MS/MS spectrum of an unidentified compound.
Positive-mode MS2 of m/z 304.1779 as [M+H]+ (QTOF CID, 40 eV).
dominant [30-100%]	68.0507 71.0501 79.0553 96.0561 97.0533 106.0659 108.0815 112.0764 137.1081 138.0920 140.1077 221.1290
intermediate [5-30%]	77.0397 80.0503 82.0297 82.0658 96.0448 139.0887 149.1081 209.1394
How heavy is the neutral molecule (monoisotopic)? 303.1695. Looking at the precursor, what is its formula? C15H22N5O2+. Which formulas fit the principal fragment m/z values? 112.0764 C6H10NO+; 108.0815 C7H10N+; 97.0533 C3H5N4+; 96.0561 C4H6N3+; 79.0553 C6H7+. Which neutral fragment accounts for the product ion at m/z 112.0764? C9H12N4O. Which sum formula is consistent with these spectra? C15H21N5O2. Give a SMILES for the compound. COC1CC(COc2cccnc2)N(Cc2cnnn2C)C1.
